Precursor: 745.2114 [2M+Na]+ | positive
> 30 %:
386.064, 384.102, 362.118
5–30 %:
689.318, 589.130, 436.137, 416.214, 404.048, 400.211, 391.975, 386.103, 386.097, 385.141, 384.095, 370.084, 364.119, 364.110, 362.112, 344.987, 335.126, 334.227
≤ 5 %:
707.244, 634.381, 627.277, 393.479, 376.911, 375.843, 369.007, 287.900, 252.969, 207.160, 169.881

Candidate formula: C16H24ClNO4S. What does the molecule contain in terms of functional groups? methoxy; sulfonamide; benzene ring; aryl chloride. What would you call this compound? 5-chloro-4-methoxy-2-methyl-N-[2-(propan-2-yl)oxan-4-yl]benzene-1-sulfonamide. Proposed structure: COc1cc(C)c(S(=O)(=O)NC2CCOC(C(C)C)C2)cc1Cl. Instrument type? Bruker timsTOF Pro 2. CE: 20/40/60 eV combined. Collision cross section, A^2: 266.1.
